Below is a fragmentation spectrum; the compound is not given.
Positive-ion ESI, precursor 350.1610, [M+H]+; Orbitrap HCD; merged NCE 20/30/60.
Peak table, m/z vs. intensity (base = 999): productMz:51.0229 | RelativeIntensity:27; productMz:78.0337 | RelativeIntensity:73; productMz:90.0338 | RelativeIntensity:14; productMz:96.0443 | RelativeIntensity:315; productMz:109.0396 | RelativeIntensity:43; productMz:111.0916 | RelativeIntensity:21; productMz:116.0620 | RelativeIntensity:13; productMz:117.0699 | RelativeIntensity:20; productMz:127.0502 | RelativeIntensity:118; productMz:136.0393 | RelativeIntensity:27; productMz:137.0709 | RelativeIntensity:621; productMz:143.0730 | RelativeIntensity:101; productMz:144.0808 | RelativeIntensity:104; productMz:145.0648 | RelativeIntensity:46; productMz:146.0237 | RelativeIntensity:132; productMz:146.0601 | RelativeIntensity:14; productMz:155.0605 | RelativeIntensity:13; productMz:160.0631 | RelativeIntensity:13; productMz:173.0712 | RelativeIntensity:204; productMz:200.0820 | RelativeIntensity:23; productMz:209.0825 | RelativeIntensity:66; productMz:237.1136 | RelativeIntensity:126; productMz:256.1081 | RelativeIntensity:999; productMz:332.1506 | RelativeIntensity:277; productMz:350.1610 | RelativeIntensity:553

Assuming [M+H]+, what neutral mass results? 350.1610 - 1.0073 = 349.1537 Da.
Only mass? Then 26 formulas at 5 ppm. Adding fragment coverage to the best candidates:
C19H19N5O2 -0.4 ppm, 100%
C10H21FN9O2P -0.8 ppm, 96%
C11H21ClFN9O -1.3 ppm, 85%
C16H20FN5O3 -3.7 ppm, 86%
Fragment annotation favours C19H19N5O2, with a -0.4 ppm error and RDBE of 13.
Here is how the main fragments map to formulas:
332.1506 C19H18N5O+, loss of water (H2O)
256.1081 C14H14N3O2+, loss of C5H6N2
209.0825 C12H9N4+, loss of C7H11NO2
146.0237 C8H4NO2+, loss of C11H16N4
137.0709 C7H9N2O+, loss of C12H11N3O
109.0396 C5H5N2O+, loss of C14H15N3O
78.0337 C5H4N+, loss of C14H16N4O2
Conclusion: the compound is O=C(Nc1cccc(C(=O)Nc2ccccn2)c1)c1cc(C)nn1CC, formula C19H19N5O2.
